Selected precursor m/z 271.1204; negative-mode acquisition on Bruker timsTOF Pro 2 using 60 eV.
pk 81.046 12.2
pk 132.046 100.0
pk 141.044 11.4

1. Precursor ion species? [M-H]-
2. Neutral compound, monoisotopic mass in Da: 272.1273
3. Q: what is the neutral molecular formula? C14H16N4O2
4. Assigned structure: CNC(=O)c1ccc(C)c(NC(=O)c2ccnn2C)c1
